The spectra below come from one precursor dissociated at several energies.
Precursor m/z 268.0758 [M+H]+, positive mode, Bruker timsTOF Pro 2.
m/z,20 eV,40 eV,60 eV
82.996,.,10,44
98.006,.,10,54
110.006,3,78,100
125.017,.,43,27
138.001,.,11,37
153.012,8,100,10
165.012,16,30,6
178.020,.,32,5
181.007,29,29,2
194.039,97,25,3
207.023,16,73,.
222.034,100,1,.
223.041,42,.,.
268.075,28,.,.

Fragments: 222.034 C9H8N3O2S+, 207.023 C9H7N2O2S+, 194.039 C8H8N3OS+, 178.020 C8H6N2OS+, 165.012 C7H5N2OS+
Formula: C11H13N3O3S
Smiles: CCONC(=O)c1sc2ncn(C)c(=O)c2c1C
Name: N-ethoxy-3,5-dimethyl-4-oxo-3H,4H-thieno[2,3-d]pyrimidine-6-carboxamide
